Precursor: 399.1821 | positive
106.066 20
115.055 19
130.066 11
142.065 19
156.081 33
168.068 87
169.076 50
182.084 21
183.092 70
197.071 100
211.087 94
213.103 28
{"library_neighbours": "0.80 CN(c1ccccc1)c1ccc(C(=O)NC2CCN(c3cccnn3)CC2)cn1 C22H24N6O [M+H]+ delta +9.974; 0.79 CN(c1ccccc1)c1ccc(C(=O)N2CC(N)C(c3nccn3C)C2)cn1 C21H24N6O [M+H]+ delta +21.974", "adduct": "[M+H]+", "candidate_formulas": "C13H27FN6O5S (+0.1 ppm), C24H22N4O2 (+1.4 ppm), C20H28ClFN2O3 (-6.1 ppm); 103 CHNOPSFCl formulas within 10 ppm", "formula": "C24H22N4O2", "fragments": "213.103 C13H13N2O+; 211.087 C13H11N2O+; 197.071 C12H9N2O+; 183.092 C12H11N2+; 182.084 C12H10N2+; 169.076 C11H9N2+; 168.068 C11H8N2+; 156.081 C11H10N+", "smiles": "CN(c1ccccc1)c1ccc(C(=O)N2CCC3(C2)C(=O)Nc2ccccc23)cn1", "instrument": "Bruker timsTOF Pro 2", "collision_energy": "60 eV", "ccs": "204.5"}
